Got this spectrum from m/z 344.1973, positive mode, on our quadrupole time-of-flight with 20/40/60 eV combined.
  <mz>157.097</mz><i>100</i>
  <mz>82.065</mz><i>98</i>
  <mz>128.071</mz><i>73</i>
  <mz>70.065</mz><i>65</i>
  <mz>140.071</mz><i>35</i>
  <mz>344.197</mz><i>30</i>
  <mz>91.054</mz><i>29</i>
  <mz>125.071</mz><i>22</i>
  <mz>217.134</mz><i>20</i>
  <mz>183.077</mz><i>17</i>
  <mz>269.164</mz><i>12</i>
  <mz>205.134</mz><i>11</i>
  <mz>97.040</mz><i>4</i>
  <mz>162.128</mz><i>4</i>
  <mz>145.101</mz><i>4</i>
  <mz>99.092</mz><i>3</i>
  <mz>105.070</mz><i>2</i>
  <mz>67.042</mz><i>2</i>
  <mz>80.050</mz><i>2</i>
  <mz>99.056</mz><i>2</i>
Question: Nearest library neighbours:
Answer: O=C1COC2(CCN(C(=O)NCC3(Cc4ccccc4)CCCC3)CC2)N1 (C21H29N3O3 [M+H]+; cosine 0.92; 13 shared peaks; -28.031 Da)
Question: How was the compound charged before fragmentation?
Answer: [M+H]+
Question: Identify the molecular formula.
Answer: C19H25N3O3
Question: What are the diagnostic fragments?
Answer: 91.054 = benzyl/tropylium
Question: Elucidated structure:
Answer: O=C1COC2(CCN(C(=O)NCC3CC(c4ccccc4)C3)CC2)N1
